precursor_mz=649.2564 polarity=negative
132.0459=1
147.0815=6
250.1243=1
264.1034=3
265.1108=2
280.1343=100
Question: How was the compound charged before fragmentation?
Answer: [2M-H]-
Question: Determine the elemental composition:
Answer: C19H19NO4
Question: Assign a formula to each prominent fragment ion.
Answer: 280.1343 C18H18NO2-, 147.0815 C10H11O-
Question: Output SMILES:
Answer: CC1(C)COc2c(C(=O)Nc3cccc(CC(=O)O)c3)cccc21
Question: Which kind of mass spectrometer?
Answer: Bruker timsTOF Pro 2
Question: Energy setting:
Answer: 60 eV
Question: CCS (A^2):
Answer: 243.5
